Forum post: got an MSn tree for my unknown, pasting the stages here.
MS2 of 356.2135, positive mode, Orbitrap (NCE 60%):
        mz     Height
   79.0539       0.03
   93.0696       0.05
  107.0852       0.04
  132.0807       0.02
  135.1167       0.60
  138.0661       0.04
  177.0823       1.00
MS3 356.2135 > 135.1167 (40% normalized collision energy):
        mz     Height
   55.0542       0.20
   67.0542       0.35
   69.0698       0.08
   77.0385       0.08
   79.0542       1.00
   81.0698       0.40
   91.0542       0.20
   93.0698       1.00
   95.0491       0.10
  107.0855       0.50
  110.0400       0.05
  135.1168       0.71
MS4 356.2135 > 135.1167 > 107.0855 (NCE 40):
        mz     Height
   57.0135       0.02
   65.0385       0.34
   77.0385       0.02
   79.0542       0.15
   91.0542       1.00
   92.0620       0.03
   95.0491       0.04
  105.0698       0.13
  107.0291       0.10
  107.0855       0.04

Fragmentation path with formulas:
C21H27FN3O+ -(C11H12FN3O)-> C10H15+ -(C2H4)-> C8H11+
What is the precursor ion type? [M+H]+. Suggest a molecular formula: C21H26FN3O. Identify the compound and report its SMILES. Cn1c(CCNC(=O)C23CC4CC(CC(C4)C2)C3)nc2ccc(F)cc21.
